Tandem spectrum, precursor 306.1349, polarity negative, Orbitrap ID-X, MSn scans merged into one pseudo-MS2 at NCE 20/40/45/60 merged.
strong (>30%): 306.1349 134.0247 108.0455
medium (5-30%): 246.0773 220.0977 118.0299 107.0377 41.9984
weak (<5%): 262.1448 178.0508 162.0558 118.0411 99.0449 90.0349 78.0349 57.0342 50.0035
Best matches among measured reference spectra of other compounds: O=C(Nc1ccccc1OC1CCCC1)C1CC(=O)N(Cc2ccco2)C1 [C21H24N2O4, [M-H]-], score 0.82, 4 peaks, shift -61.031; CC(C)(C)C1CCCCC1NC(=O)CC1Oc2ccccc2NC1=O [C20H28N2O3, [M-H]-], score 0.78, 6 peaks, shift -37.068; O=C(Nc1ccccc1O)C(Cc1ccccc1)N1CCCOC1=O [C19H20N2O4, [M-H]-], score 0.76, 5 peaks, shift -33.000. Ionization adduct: [M-H]-. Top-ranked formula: C16H21NO5. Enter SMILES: CCCOc1ccccc1NC(=O)C1CC(C)C(C(=O)O)O1.
